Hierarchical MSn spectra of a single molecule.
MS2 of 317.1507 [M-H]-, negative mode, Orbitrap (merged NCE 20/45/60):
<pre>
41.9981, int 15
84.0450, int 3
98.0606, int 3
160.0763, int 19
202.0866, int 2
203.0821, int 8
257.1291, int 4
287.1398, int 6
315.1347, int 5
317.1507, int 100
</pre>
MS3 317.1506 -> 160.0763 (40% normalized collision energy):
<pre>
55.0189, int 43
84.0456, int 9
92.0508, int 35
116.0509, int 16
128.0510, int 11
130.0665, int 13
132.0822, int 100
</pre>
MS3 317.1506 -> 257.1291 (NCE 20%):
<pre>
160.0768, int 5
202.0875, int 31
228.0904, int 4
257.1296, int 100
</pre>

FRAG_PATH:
C17H21N2O4- -(C7H11NO3)-> C10H10NO-
C17H21N2O4- -(C2H4O2)-> C15H17N2O2-
Q: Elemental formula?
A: C17H22N2O4
Q: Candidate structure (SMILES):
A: OCC1(NC(=O)c2cccc(N3CCCC3=O)c2)CCOCC1
